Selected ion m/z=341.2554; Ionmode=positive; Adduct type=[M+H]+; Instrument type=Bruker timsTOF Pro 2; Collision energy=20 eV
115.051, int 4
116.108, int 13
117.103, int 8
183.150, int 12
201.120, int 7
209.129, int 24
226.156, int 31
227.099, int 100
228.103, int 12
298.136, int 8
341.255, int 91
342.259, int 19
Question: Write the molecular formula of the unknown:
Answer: C17H32N4O3
Question: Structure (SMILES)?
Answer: C1(C)(C)CN(C2(CNC(=O)CCNC(N)=O)CCCCC2)CCO1
